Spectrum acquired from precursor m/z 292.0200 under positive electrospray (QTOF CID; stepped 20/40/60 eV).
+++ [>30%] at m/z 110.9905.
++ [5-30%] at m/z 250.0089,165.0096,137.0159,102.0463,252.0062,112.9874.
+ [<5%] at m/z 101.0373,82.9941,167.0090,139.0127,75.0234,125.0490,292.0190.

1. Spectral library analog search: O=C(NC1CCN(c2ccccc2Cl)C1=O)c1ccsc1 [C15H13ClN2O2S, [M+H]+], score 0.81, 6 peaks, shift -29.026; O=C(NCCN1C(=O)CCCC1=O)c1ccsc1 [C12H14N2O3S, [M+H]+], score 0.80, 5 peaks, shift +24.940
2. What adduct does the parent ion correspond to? [M+H-CH3OH]+
3. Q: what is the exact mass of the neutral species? 323.0383
4. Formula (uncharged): C15H14ClNO3S
5. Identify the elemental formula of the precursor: C14H11ClNO2S+
6. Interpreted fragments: 250.0089 C12H9ClNOS+, 165.0096 C9H6ClO+, 110.9905 C5H3OS+
7. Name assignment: methyl 3-(2-chlorophenyl)-3-[(thiophen-2-yl)formamido]propanoate
8. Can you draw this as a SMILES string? COC(=O)CC(NC(=O)c1cccs1)c1ccccc1Cl
